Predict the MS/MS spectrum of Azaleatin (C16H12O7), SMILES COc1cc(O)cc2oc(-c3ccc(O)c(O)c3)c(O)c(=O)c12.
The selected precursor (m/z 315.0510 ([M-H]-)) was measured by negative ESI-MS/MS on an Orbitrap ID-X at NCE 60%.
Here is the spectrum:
strong (>30%): 65.0027 121.0290 165.0186 [C8H5O4-] 243.0291 271.0240 [C14H7O6-]
medium (5-30%): 89.0027 [C6HO-] 91.0184 [C6H3O-] 93.0340 [C6H5O-] 97.0289 139.0395 149.0237 [C8H5O3-] 149.9952 163.0030 [C8H3O4-] 226.0265 227.0343 255.0292 [C14H7O5-]
